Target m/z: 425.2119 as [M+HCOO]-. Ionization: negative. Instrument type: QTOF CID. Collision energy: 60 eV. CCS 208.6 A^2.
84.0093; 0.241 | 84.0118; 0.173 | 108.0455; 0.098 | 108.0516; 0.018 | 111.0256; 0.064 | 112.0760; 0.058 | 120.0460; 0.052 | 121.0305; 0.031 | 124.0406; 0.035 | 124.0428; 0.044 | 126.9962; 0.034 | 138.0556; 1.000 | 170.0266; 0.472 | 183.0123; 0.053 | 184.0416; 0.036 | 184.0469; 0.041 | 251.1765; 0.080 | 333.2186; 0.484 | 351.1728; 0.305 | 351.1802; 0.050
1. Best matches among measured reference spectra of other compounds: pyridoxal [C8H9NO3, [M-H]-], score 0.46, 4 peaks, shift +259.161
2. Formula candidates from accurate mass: C20H32N2O3S (+0.9 ppm), C18H34F2N2S2 (+1.4 ppm), C15H30ClFN6O2 (+9.0 ppm); 51 CHNOPSFCl formulas within 10 ppm
3. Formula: C20H32N2O3S
4. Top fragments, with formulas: 333.2186 C19H29N2O3-; 170.0266 C7H8NO2S-; 138.0556 C7H8NO2-; 108.0455 C6H6NO-; 84.0093 C3H2NO2-
5. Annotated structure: CCC(C)(C)C1CCC(NC(=O)CN2C(=O)CC3(CCSC3)C2=O)CC1
